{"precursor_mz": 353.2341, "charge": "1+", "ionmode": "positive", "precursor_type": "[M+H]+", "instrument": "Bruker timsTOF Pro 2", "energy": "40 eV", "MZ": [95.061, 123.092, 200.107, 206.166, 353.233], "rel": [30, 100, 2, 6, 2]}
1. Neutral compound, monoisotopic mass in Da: 352.2263
2. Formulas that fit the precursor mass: C21H28N4O (+1.5 ppm), C13H32N6O3S (+3.3 ppm), C20H33ClN2O (-3.7 ppm); 27 CHNOPSFCl formulas within 10 ppm
3. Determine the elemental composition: C21H28N4O
4. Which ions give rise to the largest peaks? 206.166 C12H20N3+, 123.092 C7H11N2+, 95.061 C5H7N2+
5. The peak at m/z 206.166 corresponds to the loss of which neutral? C9H9NO
6. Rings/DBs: 10
7. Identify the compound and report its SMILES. CCn1cc(CCN2CCC(c3c[nH]c4ccc(OC)cc34)CC2)cn1
